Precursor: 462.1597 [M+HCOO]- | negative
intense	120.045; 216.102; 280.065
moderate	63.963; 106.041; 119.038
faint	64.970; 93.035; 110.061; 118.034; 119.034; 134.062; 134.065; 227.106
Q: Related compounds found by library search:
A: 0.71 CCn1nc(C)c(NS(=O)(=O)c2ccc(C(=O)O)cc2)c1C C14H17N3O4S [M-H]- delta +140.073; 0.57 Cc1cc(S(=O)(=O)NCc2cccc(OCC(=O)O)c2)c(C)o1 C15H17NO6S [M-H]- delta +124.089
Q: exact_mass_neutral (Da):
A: 417.1610
Q: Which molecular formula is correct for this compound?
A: C22H27NO5S
Q: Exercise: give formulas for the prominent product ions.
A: 280.065 C13H14NO4S-; 216.102 C13H14NO2-; 110.061 C6H8NO-; 106.041 C7H6O-; 63.963 O2S-
Q: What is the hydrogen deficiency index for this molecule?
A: 10
Q: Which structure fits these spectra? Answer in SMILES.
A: c1cc(OC)ccc1C(Cc1ccc(OC)cc1)NC(=O)CC1CCS(=O)(=O)C1
Q: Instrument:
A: Bruker timsTOF Pro 2
Q: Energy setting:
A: 60 eV
Q: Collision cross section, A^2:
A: 210.4
